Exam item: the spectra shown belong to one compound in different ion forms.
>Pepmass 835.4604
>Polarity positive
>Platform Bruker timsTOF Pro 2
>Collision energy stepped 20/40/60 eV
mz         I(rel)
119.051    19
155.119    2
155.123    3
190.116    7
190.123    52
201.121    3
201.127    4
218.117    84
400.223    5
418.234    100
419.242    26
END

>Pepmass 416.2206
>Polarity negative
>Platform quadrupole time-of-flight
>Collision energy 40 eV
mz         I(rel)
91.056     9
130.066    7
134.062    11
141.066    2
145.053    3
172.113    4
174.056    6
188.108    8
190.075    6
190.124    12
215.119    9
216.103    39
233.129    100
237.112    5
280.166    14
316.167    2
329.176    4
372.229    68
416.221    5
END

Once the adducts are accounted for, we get 417.2266 from 835.4604 as [2M+H]+; 417.2279 from 416.2206 as [M-H]-.
1. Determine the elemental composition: C22H31N3O5
2. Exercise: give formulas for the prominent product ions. from the [2M+H]+ precursor, 418.234 C22H32N3O5+, 400.223 C22H30N3O4+, 218.117 C13H16NO2+, 190.123 C12H16NO+, 119.051 C8H7O+
3. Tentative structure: O=C(NC(C(=O)NC1CCN(C(C(=O)O)C(C)C)C1=O)C(C)C)c1ccc(C)cc1
